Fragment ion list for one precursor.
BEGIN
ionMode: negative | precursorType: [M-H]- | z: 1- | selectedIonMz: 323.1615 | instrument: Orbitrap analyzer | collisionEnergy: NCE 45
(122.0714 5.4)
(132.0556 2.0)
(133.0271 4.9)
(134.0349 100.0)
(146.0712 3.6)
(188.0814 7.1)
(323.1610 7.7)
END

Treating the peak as [M-H]- leaves a neutral of 323.1615 + 1.0073 = 324.1688 Da.
Formula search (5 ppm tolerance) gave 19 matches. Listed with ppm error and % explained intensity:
C9H21F5N6O -2.9 ppm, 10%
C17H20N6O -3.3 ppm, 100%
C9H22ClFN10 -4.2 ppm, 10%
Second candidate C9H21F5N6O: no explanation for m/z 146.0712. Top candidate C17H20N6O: C8H8N3-.
Best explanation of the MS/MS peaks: C17H20N6O (-3.3 ppm, RDBE 11).
Annotated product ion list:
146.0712 C8H8N3-, loss of C9H11N3O
134.0349 C6H4N3O-, loss of C11H15N3
122.0714 C6H8N3-, loss of C11H11N3O
The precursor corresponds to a C17H20N6O species with structure CCc1cc(N2CCC(n3c(=O)[nH]c4cccnc43)CC2)ncn1.
